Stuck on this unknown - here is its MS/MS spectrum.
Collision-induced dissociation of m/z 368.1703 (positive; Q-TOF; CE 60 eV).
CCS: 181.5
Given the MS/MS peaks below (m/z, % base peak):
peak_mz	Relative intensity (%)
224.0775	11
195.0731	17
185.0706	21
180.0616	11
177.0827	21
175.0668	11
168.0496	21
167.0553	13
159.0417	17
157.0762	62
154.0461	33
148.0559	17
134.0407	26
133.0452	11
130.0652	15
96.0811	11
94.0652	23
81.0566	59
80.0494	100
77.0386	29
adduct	[M+H]+
formula	C17H20F3N5O
groups	lactam, tertiary amine, benzene ring, piperazine, trifluoromethyl
smiles	CC(C)n1cc(CN2CCNC(=O)C2c2ccccc2C(F)(F)F)nn1
name	4-{[1-(propan-2-yl)-1H-1,2,3-triazol-4-yl]methyl}-3-[2-(trifluoromethyl)phenyl]piperazin-2-one
